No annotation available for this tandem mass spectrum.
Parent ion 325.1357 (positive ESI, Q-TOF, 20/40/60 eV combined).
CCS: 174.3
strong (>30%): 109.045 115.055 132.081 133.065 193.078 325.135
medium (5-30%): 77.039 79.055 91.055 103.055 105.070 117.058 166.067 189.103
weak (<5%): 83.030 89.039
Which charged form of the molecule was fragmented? [M+H-H2O]+. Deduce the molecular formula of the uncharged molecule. C19H19FN2O3. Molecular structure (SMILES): O=C(Cc1cccc(F)c1)NCC(=O)NC1c2ccccc2CC1O.
